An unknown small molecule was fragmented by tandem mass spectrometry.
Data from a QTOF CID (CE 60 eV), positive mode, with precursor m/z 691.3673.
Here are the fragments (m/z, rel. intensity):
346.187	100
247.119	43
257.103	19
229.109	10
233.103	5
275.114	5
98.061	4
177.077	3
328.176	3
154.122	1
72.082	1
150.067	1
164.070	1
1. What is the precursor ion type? [2M+H]+
2. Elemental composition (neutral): C17H23N5O3
3. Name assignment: 5-{[3-hydroxy-3-(pyrrolidine-1-carbonyl)piperidin-1-yl]methyl}-4H,7H-pyrazolo[1,5-a]pyrimidin-7-one
4. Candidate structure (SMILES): O=C(N1CCCC1)C1(O)CCCN(Cc2cc(=O)n3nccc3[nH]2)C1
